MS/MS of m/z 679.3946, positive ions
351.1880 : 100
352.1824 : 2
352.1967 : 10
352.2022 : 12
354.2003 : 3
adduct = [2M+Na]+
neutral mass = 328.2012
formula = C17H24N6O
fragments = 351.1880 C17H24N6NaO+
instrument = Bruker timsTOF Pro 2
collision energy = 40 eV
